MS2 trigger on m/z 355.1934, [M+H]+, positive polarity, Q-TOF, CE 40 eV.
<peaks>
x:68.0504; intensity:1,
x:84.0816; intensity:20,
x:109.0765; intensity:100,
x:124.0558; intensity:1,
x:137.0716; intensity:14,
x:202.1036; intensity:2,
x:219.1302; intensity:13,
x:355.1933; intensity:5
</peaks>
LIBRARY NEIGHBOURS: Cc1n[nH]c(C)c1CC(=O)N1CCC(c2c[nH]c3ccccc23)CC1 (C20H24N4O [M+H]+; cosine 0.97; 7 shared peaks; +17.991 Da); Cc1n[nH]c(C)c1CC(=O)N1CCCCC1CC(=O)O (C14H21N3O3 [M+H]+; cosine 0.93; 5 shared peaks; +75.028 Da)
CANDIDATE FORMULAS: C17H32F2OS2 (-0.4 ppm), C20H23FN4O (+1.5 ppm), C13H20F2N10 (+5.9 ppm); 46 CHNOPSFCl formulas within 10 ppm
FORMULA: C20H23FN4O
RDBE: 11
GROUPS: amide; benzene ring; indole; piperidine; pyrazole; aryl fluoride
SMILES: Cc1nn(C)cc1CC(=O)N1CCC(c2c[nH]c3ccc(F)cc23)CC1
NAME: 2-(1,3-dimethyl-1H-pyrazol-4-yl)-1-[4-(5-fluoro-1H-indol-3-yl)piperidin-1-yl]ethan-1-one
